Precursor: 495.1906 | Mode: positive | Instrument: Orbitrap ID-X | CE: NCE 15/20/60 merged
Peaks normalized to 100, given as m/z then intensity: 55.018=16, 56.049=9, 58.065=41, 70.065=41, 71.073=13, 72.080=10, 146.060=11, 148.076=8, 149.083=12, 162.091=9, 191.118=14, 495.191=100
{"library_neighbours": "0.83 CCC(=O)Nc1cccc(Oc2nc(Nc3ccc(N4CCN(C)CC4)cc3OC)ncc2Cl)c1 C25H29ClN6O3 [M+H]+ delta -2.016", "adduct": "[M+H]+", "neutral_mass": "494.1833", "formula": "C25H27ClN6O3", "fragments": "191.118 C11H15N2O+, 162.091 C10H12NO+, 146.060 C9H8NO+, 72.080 C4H10N+, 71.073 C4H9N+, 70.065 C4H8N+, 58.065 C3H8N+, 55.018 C3H3O+", "class": "Piperazines", "groups": "amide, methoxy, tertiary amine, aniline nitrogen, benzene ring, piperazine, pyrimidine", "smiles": "C=CC(=O)Nc1cccc(Oc2nc(Nc3ccc(N4CCN(C)CC4)cc3OC)ncc2Cl)c1"}
